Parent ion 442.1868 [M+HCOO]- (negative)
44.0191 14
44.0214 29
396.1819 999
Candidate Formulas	C23H27NO5 (-0.8 ppm), C14H29FN5O5P (-1.1 ppm), C24H31NS2 (-3.0 ppm); 35 CHNOPSFCl formulas within 5 ppm
Formula	C23H27NO5
Precursor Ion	C24H28NO7-
Fragments	396.1819 C23H26NO5-
Neutral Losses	CH2O2 (formic acid from the adduct) to 396.1819
Rdbe	11
Smiles	CCOC(=O)c1ccc(NC(=O)C2(c3ccc(OC)c(OC)c3)CCCC2)cc1
Instrument	Orbitrap ID-X
Collision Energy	15% (normalized)
